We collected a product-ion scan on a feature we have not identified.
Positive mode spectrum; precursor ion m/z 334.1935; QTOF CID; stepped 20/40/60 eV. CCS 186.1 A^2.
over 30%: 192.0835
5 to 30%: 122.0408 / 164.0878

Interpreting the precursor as [M+H]+ gives M = 334.1935 - 1.0073, i.e. 333.1862 Da.
Mass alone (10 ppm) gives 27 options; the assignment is C18H24FN3O2, error +2.9 ppm, RDBE 8.
Major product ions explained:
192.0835 C11H11FNO+, loss of C7H14N2O
164.0878 C10H11FN+, loss of C8H14N2O2
122.0408 C7H5FN+, loss of C11H20N2O2
Product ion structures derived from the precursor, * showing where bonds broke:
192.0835 *C(=O)c1ccc(N2CCCC2)c(F)c1
164.0878 *c1ccc(N2CCCC2)c(F)c1
On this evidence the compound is N-(2,2-dimethyl-6-oxopiperidin-3-yl)-3-fluoro-4-(pyrrolidin-1-yl)benzamide (C18H24FN3O2), SMILES CC1(C)NC(=O)CCC1NC(=O)c1ccc(N2CCCC2)c(F)c1.
Isomeric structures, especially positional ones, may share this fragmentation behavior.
